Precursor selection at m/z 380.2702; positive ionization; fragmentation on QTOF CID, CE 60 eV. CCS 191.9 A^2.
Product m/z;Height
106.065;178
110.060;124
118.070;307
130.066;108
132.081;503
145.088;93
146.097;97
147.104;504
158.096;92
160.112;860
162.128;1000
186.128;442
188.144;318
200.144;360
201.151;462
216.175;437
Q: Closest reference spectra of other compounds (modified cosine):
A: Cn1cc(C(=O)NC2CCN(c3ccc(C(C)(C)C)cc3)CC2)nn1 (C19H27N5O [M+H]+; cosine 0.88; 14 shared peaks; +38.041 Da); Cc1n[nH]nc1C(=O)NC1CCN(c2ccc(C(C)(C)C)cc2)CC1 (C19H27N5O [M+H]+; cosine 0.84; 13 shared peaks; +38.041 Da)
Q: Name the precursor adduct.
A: [M+H]+
Q: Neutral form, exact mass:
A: 379.2624
Q: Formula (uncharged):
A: C24H33N3O
Q: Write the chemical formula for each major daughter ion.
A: 201.151 C14H19N+; 162.128 C11H16N+; 160.112 C11H14N+; 147.104 C10H13N+; 132.081 C9H10N+
Q: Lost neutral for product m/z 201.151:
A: C10H15N2O
Q: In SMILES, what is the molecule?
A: CC(C)(C)c1ccc(N2CCC(NC3CCOC3c3cccnc3)CC2)cc1
Q: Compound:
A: 1-(4-tert-butylphenyl)-N-[(2R,3S)-2-(pyridin-3-yl)oxolan-3-yl]piperidin-4-amine
